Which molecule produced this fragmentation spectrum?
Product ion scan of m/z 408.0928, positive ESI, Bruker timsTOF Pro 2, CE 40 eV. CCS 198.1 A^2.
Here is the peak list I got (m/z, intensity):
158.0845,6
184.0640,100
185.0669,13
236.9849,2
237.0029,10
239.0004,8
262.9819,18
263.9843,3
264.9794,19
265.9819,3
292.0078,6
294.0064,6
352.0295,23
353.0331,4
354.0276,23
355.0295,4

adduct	[M+H]+
formula	C18H22BrN3O3
smiles	Cc1cc(C(=O)NCCC(=O)OC(C)(C)C)nn1-c1ccc(Br)cc1
